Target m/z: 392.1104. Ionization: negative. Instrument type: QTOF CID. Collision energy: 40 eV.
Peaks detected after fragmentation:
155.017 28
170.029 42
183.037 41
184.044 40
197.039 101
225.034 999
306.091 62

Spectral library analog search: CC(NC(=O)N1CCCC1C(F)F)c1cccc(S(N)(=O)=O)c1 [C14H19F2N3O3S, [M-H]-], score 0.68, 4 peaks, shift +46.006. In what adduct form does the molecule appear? [M+HCOO]-. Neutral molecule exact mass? 347.1115. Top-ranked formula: C14H19F2N3O3S. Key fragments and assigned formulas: 225.034 C9H9N2O3S-, 197.039 C8H9N2O2S-. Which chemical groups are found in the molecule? sulfonamide; urea; benzene ring; pyrrolidine. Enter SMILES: C1CCC(C(F)F)N1C(=O)NCc1cccc(S(=O)(=O)NC)c1.
